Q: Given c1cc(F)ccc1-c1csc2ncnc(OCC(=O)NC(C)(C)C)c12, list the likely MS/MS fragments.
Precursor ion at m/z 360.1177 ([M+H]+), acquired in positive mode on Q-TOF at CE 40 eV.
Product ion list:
> [185.0516] 5
> [202.0126] 5
> [204.0286] 8
> [216.0283] 3
> [220.0233] 13
> [229.0233] 100 C12H6FN2S+
> [231.0394] 7 C12H8FN2S+
> [247.0341] 56 C12H8FN2OS+
> [259.0341] 100 C13H8FN2OS+
> [287.0289] 8 C14H8FN2O2S+
> [304.0556] 25 C14H11FN3O2S+
> [360.1184] 7 C18H19FN3O2S+
